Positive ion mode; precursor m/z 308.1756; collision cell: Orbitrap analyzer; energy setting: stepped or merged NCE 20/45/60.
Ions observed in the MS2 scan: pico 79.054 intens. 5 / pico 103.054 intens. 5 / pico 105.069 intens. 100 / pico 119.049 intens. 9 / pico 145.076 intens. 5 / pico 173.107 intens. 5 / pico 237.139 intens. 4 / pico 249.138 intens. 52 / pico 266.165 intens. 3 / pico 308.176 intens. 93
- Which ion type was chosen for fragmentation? [M+H]+
- What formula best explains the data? C19H21N3O
- Connectivity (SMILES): CC(=O)NCCc1nc2ccccc2n1CCc1ccccc1
